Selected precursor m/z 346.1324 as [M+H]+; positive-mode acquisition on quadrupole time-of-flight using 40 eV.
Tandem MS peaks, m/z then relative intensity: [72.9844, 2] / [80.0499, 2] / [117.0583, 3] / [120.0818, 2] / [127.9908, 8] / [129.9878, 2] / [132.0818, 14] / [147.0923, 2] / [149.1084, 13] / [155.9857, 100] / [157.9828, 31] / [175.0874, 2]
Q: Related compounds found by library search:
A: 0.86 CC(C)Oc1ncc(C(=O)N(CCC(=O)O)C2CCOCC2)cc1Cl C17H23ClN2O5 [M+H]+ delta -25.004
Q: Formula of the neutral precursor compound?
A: C18H20ClN3O2
Q: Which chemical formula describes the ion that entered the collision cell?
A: C18H21ClN3O2+
Q: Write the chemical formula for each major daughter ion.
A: 155.9857 C6H3ClNO2+, 132.0818 C9H10N+, 127.9908 C5H3ClNO+
Q: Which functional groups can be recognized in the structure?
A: amide, pyridine, pyrrolidine, aryl chloride
Q: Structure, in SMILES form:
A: c1ccnc(C2CCCN2C(=O)c2cnc(OC(C)C)c(Cl)c2)c1
